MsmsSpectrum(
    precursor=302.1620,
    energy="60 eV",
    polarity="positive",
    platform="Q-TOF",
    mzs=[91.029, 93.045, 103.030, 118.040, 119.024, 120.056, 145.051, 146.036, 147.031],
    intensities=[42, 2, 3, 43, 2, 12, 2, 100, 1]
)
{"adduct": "[M+H]+", "formula": "C15H19N5O2", "smiles": "n1cc(C(=O)NC2C(=O)NCC2(CC)CC)n2ncccc12"}
